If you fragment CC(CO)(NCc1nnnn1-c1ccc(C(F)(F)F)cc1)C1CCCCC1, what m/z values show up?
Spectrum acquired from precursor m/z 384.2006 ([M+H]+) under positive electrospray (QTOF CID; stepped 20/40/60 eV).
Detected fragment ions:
LARGE, over 30%: [244.0816	215.0549	170.1547]
MEDIUM, 5 to 30%: [81.0710	123.1178	145.0271	199.0486	187.0485	167.0425]
SMALL, up to 5%: [172.0376	173.0342	140.0316]
Ion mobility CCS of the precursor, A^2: 196.1
